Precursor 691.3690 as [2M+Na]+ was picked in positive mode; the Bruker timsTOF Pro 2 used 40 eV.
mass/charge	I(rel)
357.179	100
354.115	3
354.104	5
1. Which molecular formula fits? C18H26N2O4
